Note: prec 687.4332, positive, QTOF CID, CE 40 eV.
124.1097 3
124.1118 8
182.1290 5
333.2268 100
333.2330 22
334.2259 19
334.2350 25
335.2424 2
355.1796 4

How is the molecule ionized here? [2M+Na]+
Which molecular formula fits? C18H28N4O2
Assign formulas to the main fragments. 182.1290 C9H16N3O+; 124.1118 C8H14N+
Please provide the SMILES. Cc1nc(CC2CCCN(C(=O)C3CC4CCCCC4N3)C2)no1
